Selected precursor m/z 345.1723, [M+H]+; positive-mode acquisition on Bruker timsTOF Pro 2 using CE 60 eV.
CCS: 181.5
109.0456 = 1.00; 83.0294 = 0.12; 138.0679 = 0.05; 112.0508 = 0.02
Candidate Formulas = C18H21FN4O2 (+0.5 ppm), C15H22F2N4O3 (-2.8 ppm), C18H24N4OS (-6.0 ppm), C20H24O5 (+7.7 ppm), C14H17FN10 (+8.3 ppm); 51 CHNOPSFCl formulas within 10 ppm
Formula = C18H21FN4O2
Fragments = 109.0456 C7H6F+
Smiles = O=C(C1CCc2n[nH]c(=O)n2C1)N(Cc1ccccc1F)CC1CC1
